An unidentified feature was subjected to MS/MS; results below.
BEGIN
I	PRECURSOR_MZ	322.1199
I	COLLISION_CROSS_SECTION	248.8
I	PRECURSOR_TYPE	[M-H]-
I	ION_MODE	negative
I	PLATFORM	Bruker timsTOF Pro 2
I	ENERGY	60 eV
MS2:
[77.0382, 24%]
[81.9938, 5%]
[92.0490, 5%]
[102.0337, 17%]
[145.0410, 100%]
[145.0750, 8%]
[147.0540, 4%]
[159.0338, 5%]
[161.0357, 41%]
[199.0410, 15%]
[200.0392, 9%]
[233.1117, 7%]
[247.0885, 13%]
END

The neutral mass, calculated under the [M-H]- assumption, is 322.1199 + 1.0073 = 323.1272 Da.
Got 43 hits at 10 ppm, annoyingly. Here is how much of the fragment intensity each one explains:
C18H17N3O3 +0.6 ppm, 89%
C15H18FN3O4 -3.0 ppm, 87%
C12H18N7O2P +3.8 ppm, 81%
C11H14FN9O2 +5.3 ppm, 88%
Fragment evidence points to C18H17N3O3; deviation +0.6 ppm, 12 rings plus double bonds.
Proposed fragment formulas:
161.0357 C8H5N2O2-, loss of C10H11NO
159.0338 C9H5NO2-, loss of C9H11N2O
145.0410 C8H5N2O-, loss of C10H11NO2
102.0337 C7H4N-, loss of C11H12N2O3
77.0382 C6H5-, loss of C12H11N3O3
Structure: Cc1ccc(CNC(=O)Cn2c(=O)[nH]c(=O)c3ccccc32)cc1 (C18H17N3O3).
